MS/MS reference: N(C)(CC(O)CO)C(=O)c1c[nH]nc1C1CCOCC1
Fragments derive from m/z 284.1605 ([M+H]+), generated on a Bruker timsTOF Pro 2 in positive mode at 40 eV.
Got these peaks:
above 30% of base peak: m/z 106.066; 106.086; 133.076
5-30%: m/z 79.055; 88.076; 118.053; 135.056; 161.071
CCS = 161.6
